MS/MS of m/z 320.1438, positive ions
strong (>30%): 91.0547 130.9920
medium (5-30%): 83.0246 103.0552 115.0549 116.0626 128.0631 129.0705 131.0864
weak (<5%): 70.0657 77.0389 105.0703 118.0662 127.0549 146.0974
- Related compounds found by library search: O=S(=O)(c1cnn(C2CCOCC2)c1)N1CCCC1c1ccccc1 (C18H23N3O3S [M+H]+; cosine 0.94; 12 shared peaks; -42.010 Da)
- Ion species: [M+H]+
- Formulas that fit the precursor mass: C24H17N (+1.3 ppm), C16H21N3O2S (+3.4 ppm), C9H24ClFN5O2P (+7.9 ppm), C15H20F3NO3 (-9.4 ppm); 43 CHNOPSFCl formulas within 10 ppm
- Molecular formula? C16H21N3O2S
- Formula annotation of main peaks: 130.9920 C3H3N2O2S+; 116.0626 C9H8+; 91.0547 C7H7+
- Hallmark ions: 91.0547 = benzyl/tropylium, 70.0657 = pyrrolinium (proline/pyrrolidine immonium)
- Best-matching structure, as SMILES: CC(C)n1cc(S(=O)(=O)N2CCCC2c2ccccc2)cn1
- Instrument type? Bruker timsTOF Pro 2
- Collision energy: 60 eV
- Collision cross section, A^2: 171.0
